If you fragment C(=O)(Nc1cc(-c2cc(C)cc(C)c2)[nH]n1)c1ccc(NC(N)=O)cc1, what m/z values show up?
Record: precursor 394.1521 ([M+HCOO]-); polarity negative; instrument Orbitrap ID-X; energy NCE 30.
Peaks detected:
strong (>30%): 305.1402 348.1461
medium (5-30%): 135.0307 212.0824
weak (<5%): 41.9981 331.1195 348.0289
